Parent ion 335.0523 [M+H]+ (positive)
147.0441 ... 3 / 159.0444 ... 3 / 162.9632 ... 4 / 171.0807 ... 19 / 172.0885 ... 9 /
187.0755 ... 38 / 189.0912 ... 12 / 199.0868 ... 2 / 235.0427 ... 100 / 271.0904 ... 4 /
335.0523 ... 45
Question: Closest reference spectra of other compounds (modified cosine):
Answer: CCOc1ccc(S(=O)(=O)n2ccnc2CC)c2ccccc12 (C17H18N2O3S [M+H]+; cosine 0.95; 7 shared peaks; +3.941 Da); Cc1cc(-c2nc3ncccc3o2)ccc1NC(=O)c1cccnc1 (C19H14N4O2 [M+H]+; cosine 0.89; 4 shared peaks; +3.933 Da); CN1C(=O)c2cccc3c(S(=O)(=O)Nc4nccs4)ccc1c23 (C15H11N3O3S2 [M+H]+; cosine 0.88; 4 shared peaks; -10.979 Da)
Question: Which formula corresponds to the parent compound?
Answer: C15H14N2O3S2
Question: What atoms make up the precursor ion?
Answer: C15H15N2O3S2+
Question: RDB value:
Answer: 10
Question: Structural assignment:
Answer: O=S(=O)(Nc1nccs1)c1ccc(OCC)c2ccccc12
Question: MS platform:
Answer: Orbitrap ID-X
Question: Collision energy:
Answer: NCE 20%
